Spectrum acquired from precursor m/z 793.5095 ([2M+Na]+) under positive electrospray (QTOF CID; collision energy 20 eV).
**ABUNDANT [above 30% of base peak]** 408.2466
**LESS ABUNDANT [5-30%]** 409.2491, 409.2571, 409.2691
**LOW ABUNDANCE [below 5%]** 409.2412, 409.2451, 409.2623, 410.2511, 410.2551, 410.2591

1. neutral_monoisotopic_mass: 385.2590
2. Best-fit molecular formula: C20H31N7O
3. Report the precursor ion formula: C40H62N14NaO2+
